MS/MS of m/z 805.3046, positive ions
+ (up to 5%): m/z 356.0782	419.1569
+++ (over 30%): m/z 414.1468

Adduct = [2M+Na]+
Neutral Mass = 391.1566
Formula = C19H25N3O4S
Instrument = Bruker timsTOF Pro 2
Collision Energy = 40 eV
Ccs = 266.2
